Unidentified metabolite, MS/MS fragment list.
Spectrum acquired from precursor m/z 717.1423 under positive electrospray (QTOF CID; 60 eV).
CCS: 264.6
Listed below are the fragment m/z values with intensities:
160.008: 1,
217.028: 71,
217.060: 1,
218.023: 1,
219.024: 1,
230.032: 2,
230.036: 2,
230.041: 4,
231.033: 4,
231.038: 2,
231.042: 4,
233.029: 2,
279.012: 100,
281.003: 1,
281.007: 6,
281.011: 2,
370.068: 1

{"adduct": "[2M+Na]+", "formula": "C16H17N3O2S2", "smiles": "O=C(Cc1cn2ccsc2n1)NCCS(=O)Cc1ccccc1"}
